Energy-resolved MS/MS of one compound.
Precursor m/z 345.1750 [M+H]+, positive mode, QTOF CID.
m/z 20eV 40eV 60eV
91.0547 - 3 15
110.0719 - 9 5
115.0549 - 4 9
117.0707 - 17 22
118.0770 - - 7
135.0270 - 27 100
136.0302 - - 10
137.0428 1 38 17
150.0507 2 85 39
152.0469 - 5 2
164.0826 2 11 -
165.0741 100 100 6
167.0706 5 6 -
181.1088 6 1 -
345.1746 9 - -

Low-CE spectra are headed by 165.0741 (C10H13S+); high-CE spectra are headed by 135.0270 (C8H7S+).
{"formula": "C18H24N4OS", "smiles": "CSc1ccccc1CC(C)NC1CCN(c2cnn(C)c2)C1=O"}
